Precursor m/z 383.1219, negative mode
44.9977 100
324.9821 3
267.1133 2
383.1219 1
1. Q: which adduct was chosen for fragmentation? [M+HCOO]-
2. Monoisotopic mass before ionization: 338.1242
3. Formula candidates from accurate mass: C14H21ClF6 (+0.3 ppm), C17H17F3N2O2 (-1.5 ppm), C20H16F2N2O (+1.9 ppm), C10H17F3N8S (-3.6 ppm), C14H18F4N2O3 (-4.9 ppm); 36 CHNOPSFCl formulas within 5 ppm
4. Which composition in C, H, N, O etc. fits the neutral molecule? C17H17F3N2O2
5. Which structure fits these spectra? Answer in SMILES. O=C(c1cnc2ccccc2c1)N1CCCC(O)(C(F)(F)F)CC1
6. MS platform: Orbitrap ID-X
7. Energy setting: 15% (normalized)
